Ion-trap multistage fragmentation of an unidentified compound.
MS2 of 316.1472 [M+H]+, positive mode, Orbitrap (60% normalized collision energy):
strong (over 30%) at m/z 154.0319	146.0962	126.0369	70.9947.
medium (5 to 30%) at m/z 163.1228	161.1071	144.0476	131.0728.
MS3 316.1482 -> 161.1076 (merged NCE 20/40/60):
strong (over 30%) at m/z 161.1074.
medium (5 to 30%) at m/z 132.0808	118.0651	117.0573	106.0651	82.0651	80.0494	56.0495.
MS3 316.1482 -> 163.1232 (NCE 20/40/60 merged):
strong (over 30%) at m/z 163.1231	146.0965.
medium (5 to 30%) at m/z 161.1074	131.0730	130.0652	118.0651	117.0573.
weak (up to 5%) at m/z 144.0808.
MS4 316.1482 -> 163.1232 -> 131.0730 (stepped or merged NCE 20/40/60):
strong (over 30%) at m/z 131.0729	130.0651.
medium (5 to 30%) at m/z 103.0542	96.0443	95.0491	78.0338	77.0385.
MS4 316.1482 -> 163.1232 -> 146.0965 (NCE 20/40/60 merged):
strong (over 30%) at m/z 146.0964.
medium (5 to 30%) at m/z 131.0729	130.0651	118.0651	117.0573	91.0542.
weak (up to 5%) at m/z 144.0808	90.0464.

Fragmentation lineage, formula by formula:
C17H22N3OS+ -(C7H9NOS)-> C10H13N2+
C17H22N3OS+ -(C7H7NOS)-> C10H15N2+ -(CH6N)-> C9H9N+
C17H22N3OS+ -(C7H7NOS)-> C10H15N2+ -(H3N)-> C10H12N+
formula: C17H21N3OS
smiles: CCc1nc(CC(=O)N2CCC(c3ccccn3)CC2)cs1
